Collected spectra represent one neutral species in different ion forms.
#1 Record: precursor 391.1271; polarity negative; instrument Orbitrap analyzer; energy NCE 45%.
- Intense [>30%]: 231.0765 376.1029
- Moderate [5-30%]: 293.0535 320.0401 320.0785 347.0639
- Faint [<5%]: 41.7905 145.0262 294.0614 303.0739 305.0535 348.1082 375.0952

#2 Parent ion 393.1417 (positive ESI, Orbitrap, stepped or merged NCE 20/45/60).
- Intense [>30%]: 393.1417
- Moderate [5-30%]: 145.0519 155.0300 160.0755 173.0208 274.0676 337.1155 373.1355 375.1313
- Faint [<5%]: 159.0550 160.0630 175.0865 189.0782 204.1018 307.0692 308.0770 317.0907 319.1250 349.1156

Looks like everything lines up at 392.1344 from 391.1271 as [M-H]-; 392.1344 from 393.1417 as [M+H]+ neutral.
Question: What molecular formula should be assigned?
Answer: C20H19F3N2O3
Question: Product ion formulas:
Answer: from the [M-H]- precursor, 376.1029 C19H15F3N2O3-; 320.0785 C16H11F3N2O2-; 231.0765 C12H11N2O3-
Question: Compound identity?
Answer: N-[4-methoxy-3-(2-oxopiperidin-1-yl)phenyl]-3-(trifluoromethyl)benzamide
Question: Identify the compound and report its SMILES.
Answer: COc1ccc(NC(=O)c2cccc(C(F)(F)F)c2)cc1N1CCCCC1=O
